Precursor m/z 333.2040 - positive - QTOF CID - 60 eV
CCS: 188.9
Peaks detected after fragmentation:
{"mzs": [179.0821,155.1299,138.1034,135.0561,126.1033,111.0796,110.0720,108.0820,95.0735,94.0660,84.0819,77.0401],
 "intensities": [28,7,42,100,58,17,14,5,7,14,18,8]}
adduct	[M+H]+
formula	C16H24N6O2
smiles	CC1Cc2c(C(=O)NCc3nnc(C(C)C)n3C)n[nH]c2C(C)O1
